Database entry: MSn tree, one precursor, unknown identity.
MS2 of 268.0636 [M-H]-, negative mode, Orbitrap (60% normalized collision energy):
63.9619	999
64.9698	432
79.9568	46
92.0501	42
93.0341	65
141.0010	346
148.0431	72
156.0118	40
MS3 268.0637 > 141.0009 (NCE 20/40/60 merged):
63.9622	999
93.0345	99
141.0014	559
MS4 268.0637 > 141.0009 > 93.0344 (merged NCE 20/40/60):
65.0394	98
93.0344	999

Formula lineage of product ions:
C12H14NO4S- -(C6H9NO2)-> C6H5O2S- -(OS)-> C6H5O-
1. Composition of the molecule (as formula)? C12H15NO4S
2. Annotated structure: O=C(O)c1ccccc1S(=O)(=O)N1CCCCC1
